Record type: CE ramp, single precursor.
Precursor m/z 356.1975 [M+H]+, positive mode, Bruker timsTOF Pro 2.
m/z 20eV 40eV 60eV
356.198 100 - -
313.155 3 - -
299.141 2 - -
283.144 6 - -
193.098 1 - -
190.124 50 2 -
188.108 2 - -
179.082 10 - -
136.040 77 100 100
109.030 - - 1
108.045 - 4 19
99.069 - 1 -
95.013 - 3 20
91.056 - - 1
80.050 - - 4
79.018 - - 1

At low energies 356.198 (C20H26N3O3+) dominates the spectrum; 136.040 (C7H6NO2+) does so at high energies.
FRAGMENTS	190.124 C12H16NO+; 136.040 C7H6NO2+; 108.045 C6H6NO+; 95.013 C5H3O2+
FORMULA	C20H25N3O3
SMILES	CN(CC1OCCN(C)C1c1ccccc1)C(=O)c1ccc(=O)n(C)c1
